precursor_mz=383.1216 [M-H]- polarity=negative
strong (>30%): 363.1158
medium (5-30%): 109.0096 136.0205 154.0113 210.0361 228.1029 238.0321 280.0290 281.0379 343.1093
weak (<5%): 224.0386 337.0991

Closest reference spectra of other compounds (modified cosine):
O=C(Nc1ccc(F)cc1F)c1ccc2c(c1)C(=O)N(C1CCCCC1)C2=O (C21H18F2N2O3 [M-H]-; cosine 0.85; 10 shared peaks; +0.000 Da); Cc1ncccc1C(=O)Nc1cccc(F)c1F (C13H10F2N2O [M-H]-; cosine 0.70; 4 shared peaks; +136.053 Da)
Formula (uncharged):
C21H18F2N2O3
Which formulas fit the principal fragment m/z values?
363.1158 C21H16FN2O3-, 228.1029 C14H14NO2-, 210.0361 C13H5FNO-
Best-matching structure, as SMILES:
O=C(Nc1cc(F)ccc1F)c1ccc2c(c1)C(=O)N(C1CCCCC1)C2=O
Compound:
2-cyclohexyl-N-(2,5-difluorophenyl)-1,3-dioxo-2,3-dihydro-1H-isoindole-5-carboxamide
Instrument:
Bruker timsTOF Pro 2
Which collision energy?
40 eV
Collision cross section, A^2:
196.1
